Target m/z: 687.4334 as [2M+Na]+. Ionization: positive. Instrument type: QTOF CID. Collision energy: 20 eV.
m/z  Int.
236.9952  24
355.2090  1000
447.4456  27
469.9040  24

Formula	C18H28N4O2
Smiles	C1CC(=O)N(C(C(=O)Nc2cnn(C3CCCC3)c2C)C(C)C)C1
